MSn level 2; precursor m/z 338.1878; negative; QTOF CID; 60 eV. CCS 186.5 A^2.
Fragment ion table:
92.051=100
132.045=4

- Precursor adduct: [M-H]-
- So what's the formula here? C20H25N3O2
- Formula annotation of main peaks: 132.045 C8H6NO-; 92.051 C6H6N-
- Compound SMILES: CC(C)CN(CC(=O)Nc1ccccc1)CC(=O)Nc1ccccc1
